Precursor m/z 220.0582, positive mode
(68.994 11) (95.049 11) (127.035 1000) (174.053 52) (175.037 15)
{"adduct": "[M+H]+", "formula": "C9H8F3NO2", "precursor_ion": "C9H9F3NO2+", "neutral_losses": "CH2O2 (formic acid (or H2O + CO)) to 174.053", "smiles": "NC(C(=O)O)c1ccc(C(F)(F)F)cc1", "instrument": "Orbitrap ID-X", "collision_energy": "NCE 60%"}
